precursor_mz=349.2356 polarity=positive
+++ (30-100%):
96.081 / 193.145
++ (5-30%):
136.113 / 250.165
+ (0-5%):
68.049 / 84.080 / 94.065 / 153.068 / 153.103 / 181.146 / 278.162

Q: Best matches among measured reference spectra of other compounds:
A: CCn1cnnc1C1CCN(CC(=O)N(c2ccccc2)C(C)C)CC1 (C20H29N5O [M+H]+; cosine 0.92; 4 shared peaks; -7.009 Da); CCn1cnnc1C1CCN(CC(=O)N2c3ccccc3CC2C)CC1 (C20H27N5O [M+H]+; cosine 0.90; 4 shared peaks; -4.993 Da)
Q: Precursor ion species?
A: [M+H]+
Q: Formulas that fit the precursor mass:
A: C14H29FN6O3 (-0.6 ppm), C16H33ClN4O2 (-2.5 ppm), C17H28N6O2 (+2.7 ppm), C19H34F2OS (-4.4 ppm); 23 CHNOPSFCl formulas within 10 ppm
Q: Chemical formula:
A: C17H28N6O2
Q: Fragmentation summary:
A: 250.165 C12H20N5O+; 193.145 C10H17N4+; 96.081 C6H10N+
Q: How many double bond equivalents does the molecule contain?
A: 7
Q: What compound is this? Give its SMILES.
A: O=C(CNC(=O)CN1CCC(c2nncn2CC)CC1)N1CCCC1
Q: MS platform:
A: Bruker timsTOF Pro 2
Q: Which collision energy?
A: 40 eV
Q: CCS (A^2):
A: 190.4
